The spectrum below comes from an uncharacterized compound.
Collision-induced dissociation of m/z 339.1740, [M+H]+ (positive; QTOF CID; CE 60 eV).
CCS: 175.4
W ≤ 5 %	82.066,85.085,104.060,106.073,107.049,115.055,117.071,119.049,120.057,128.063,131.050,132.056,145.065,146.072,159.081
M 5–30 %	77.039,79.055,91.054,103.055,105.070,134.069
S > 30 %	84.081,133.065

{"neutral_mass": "338.1664", "precursor_ion": "C17H27N2O3S+", "fragments": "133.065 C9H9O+, 105.070 C8H9+, 103.055 C8H7+, 84.081 C5H10N+, 79.055 C6H7+", "diagnostic_ions": "91.054 = benzyl/tropylium; 77.039 = phenyl", "formula": "C17H26N2O3S", "rdbe": "6", "groups": "tertiary amine; sulfonamide; benzene ring; pyrrolidine", "smiles": "C1COc2ccc(CCCN3CCC(S(=O)(=O)NCC)C3)cc21"}
